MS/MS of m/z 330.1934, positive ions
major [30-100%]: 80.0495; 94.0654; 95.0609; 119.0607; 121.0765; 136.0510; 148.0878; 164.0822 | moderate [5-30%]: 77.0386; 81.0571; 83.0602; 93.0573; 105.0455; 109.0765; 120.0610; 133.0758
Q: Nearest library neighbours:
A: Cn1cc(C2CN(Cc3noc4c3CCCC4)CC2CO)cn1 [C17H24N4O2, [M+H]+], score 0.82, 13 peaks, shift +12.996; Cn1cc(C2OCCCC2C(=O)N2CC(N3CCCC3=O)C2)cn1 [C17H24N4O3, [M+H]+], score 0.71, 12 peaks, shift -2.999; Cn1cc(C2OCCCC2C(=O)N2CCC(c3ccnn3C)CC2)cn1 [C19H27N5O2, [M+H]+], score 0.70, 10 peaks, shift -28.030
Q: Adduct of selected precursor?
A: [M+H]+
Q: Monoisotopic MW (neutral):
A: 329.1852
Q: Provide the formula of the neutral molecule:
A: C17H23N5O2
Q: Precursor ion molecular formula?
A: C17H24N5O2+
Q: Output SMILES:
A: O1CCCC(C(=O)Nc2cc(C3CC3)n(C)n2)C1c1cnn(C)c1
Q: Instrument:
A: Bruker timsTOF Pro 2
Q: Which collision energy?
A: 60 eV
Q: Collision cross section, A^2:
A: 182.3
